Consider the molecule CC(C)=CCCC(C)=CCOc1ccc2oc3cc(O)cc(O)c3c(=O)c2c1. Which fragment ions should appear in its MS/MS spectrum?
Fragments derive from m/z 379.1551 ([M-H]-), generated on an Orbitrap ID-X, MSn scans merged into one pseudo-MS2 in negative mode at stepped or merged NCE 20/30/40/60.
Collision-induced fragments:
intense, over 30% at m/z 242.0210 214.0265.
moderate, 5 to 30% at m/z 158.0372 186.0318 379.1531 172.0164 185.0241 144.0216.
faint, up to 5% at m/z 132.0216 160.0165 130.0424 116.0268 170.0372 141.0346 142.0424 104.0268.
